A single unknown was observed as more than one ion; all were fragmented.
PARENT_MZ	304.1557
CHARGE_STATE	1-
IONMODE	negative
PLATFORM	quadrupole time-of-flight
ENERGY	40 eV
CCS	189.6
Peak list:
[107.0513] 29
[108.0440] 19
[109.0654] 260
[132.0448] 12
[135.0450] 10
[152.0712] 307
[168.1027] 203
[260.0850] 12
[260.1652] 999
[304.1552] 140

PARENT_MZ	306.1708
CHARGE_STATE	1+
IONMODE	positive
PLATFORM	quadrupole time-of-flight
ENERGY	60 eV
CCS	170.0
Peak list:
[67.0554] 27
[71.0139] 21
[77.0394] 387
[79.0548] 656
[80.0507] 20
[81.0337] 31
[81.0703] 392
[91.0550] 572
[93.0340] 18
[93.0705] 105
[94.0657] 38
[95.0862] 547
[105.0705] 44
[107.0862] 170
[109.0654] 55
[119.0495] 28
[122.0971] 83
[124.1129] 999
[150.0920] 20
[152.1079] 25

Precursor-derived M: 305.1630 from 304.1557 as [M-H]-, 305.1635 from 306.1708 as [M+H]+.
{"formula": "C17H23NO4", "fragments": "from the [M-H]- precursor, 260.1652 C16H22NO2-, 168.1027 C9H14NO2-, 152.0712 C8H10NO2-, 109.0654 C7H9O-", "smiles": "O=C(C1CC2OC1C1CC21)N1CC2CCCCC2(C(=O)O)C1"}
